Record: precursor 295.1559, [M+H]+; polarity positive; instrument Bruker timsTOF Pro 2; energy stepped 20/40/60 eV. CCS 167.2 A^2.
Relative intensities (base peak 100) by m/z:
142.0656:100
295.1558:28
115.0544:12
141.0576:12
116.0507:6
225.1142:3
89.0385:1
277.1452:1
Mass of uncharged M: 294.1481
What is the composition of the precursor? C17H19N4O+
Determine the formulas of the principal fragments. 225.1142 C13H13N4+; 142.0656 C10H8N+; 141.0576 C10H7N+
m/z 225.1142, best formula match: C13H13N4+
The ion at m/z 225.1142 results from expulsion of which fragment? C4H6O
Neutral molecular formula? C17H18N4O
Compute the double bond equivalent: 11
Structural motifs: amide; benzene ring; pyridine; pyrazole
Molecular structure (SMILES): CCCC(=O)Nc1ccn(Cc2cccc3cccnc23)n1
Title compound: N-{1-[(quinolin-8-yl)methyl]-1H-pyrazol-3-yl}butanamide
